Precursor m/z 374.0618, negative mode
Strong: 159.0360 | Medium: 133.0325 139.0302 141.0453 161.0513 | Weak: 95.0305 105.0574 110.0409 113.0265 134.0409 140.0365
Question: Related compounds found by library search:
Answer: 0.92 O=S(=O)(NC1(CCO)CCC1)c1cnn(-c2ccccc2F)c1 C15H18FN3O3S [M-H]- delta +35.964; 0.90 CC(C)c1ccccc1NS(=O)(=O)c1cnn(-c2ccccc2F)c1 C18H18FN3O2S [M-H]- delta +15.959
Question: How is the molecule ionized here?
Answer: [M-H]-
Question: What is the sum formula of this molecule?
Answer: C17H14FN3O4S
Question: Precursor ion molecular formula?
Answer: C17H13FN3O4S-
Question: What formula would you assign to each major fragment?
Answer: 161.0513 C9H6FN2-; 159.0360 C9H4FN2-; 141.0453 C9H5N2-; 139.0302 C9H3N2-
Question: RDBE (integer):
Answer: 12
Question: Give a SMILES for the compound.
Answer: O=C(O)Cc1cccc(NS(=O)(=O)c2cnn(-c3ccccc3F)c2)c1
Question: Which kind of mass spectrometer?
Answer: Bruker timsTOF Pro 2
Question: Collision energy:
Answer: 60 eV
Question: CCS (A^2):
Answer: 250.6
